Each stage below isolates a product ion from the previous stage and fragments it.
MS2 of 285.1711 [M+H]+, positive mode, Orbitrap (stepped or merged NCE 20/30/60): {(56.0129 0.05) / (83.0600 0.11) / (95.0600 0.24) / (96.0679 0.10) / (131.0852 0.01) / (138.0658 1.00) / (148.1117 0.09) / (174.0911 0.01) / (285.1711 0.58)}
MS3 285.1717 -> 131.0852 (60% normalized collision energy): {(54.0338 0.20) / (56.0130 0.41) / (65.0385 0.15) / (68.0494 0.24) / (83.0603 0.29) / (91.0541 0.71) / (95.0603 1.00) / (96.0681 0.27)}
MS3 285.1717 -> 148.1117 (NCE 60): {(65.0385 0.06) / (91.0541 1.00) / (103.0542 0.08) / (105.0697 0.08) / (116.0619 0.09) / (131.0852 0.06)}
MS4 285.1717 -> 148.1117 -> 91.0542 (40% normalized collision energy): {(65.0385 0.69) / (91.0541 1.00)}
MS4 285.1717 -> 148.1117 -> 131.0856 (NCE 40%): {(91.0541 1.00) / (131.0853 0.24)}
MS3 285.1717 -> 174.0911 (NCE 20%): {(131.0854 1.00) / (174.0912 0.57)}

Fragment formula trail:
C16H21N4O+ -(C6H10N4O)-> C10H11+
C16H21N4O+ -(C6H7N3O)-> C10H14N+ -(C3H7N)-> C7H7+
C16H21N4O+ -(C6H7N3O)-> C10H14N+ -(H3N)-> C10H11+
C16H21N4O+ -(C5H9N3)-> C11H12NO+
Deduce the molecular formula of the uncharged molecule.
C16H20N4O
What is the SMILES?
Cn1cncc1CNC(=O)N1CCC(c2ccccc2)C1
